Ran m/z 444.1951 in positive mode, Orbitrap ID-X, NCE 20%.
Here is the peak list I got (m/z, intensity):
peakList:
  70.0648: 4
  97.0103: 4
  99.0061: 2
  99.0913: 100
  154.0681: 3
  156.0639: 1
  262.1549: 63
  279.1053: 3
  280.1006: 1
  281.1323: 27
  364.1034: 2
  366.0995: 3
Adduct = [M+H]+
Formula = C21H23F2N7O2
Smiles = CCOc1ccccc1NC(=O)N1CCN(Cc2nnnn2-c2ccc(F)c(F)c2)CC1
